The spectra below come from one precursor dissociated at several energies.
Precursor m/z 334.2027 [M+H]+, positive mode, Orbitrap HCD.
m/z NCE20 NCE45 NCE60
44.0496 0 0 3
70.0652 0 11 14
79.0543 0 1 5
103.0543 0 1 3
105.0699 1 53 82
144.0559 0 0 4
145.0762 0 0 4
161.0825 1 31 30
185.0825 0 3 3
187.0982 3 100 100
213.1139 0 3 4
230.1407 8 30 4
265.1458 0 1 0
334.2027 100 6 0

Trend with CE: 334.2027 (C20H24N5+) dominant early, 187.0982 (C10H11N4+) dominant late.
State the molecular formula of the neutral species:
C20H23N5
Molecule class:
Organoheterocyclic compounds > Diazinanes > Piperazines
Any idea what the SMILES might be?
CC(Nc1nc(N2CCNCC2)nc2ccccc12)c1ccccc1
